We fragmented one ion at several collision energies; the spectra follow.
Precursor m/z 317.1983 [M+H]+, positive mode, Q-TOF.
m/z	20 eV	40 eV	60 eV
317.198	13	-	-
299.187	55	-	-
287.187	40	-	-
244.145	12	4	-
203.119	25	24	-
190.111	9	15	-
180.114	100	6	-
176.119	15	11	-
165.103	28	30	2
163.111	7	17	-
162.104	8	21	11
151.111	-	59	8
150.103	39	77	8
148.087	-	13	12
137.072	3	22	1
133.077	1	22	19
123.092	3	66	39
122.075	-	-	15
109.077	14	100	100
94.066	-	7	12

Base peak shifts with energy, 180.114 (C9H14N3O+) first, then 109.077 (C6H9N2+) at the top of the ramp.
Question: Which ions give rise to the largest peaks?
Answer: 299.187 C17H23N4O+, 287.187 C16H23N4O+, 244.145 C14H18N3O+, 203.119 C12H15N2O+, 190.111 C11H14N2O+, 180.114 C9H14N3O+, 176.119 C10H14N3+, 165.103 C9H13N2O+
Question: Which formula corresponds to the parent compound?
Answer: C17H24N4O2
Question: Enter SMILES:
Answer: c12onc(CNC3CCOC3c3cnn(C)c3C)c1CCCC2
